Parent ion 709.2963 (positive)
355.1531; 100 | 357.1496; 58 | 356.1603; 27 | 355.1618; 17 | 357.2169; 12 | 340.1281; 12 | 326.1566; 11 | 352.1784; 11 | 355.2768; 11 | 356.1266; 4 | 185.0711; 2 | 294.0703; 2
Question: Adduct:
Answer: [2M+H]+
Question: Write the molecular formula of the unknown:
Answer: C16H23ClN4O3
Question: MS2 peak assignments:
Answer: 355.1531 C16H24ClN4O3+
Question: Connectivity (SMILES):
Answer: Cn1cc(Cl)c(C(=O)N2CCC(CC3OCCC3C(N)=O)CC2)n1
Question: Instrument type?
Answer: Bruker timsTOF Pro 2
Question: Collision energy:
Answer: 40 eV
Question: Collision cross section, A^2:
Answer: 258.0
